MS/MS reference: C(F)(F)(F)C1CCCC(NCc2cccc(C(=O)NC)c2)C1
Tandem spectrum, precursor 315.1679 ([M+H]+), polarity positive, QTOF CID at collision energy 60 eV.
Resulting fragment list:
strong (>30%): 91.055 119.050 [C8H7O+] 120.082
medium (5-30%): 148.077 [C9H10NO+] 77.040 118.066 105.058 90.047 79.055
weak (<5%): 89.040 80.051 133.053 [C8H7NO+] 94.066 104.050 93.071 118.042 [C8H6O+]
Collision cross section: 177.1
